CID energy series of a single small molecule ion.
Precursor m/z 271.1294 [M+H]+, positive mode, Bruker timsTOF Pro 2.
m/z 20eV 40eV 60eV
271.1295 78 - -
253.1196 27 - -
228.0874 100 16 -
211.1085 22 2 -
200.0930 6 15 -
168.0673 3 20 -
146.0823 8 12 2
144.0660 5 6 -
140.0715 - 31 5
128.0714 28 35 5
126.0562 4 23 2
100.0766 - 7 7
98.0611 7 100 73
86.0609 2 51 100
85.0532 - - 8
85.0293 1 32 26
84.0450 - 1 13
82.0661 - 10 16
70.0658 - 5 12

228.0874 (C10H14NO5+) dominates at low energy and 86.0609 (C4H8NO+) at high energy.
Q: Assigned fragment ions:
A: 253.1196 C12H17N2O4+, 228.0874 C10H14NO5+, 211.1085 C10H15N2O3+, 200.0930 C9H14NO4+, 168.0673 C8H10NO3+, 146.0823 C6H12NO3+, 140.0715 C7H10NO2+, 128.0714 C6H10NO2+
Q: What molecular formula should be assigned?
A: C12H18N2O5
Q: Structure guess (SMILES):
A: OC(=O)CC1CN(C(=O)C2CC(=O)N(C)C2)CCO1
